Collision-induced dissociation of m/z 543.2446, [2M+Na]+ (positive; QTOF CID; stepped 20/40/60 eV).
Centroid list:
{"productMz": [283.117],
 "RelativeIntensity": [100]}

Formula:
C13H16N4O2
